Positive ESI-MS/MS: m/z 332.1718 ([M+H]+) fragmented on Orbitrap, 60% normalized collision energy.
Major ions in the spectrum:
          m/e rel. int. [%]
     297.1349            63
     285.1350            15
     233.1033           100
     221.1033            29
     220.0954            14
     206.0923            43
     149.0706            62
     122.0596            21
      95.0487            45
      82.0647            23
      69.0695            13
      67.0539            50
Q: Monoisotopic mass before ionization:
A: 331.1644
Q: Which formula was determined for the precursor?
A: C16H22N5O3+
Q: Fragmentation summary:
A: 297.1349 C16H17N4O2+; 233.1033 C11H13N4O2+; 67.0539 C5H7+
Q: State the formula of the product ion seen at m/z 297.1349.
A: C16H17N4O2+
Q: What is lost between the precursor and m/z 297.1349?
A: H5NO
Q: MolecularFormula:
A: C16H21N5O3
Q: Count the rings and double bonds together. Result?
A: 9
Q: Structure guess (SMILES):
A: Cc1cnc2c(c1N1CCC(C(N)=O)CC1)c(=O)n(C)c(=O)n2C
